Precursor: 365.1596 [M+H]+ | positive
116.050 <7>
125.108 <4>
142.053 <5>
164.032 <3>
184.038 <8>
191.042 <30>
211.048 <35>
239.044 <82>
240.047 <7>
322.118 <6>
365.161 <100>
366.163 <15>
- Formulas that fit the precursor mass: C15H28F4OS2 (+1.5 ppm), C18H19F3N4O (+3.4 ppm), C19H28Cl2F2 (-3.5 ppm), C17H21FN4O4 (-6.5 ppm), C10H27ClFN6O3P (-8.7 ppm); 82 CHNOPSFCl formulas within 10 ppm
- From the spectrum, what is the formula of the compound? C18H19F3N4O
- Proposed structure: O=C(c1cccc(-n2nccc2C(F)(F)F)c1)N1CCN2CCCC2C1
- Give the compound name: 1-(3-{octahydropyrrolo[1,2-a]pyrazine-2-carbonyl}phenyl)-5-(trifluoromethyl)-1H-pyrazole
- Which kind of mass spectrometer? Bruker timsTOF Pro 2
- CE: stepped 20/40/60 eV
- Collision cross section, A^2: 184.4
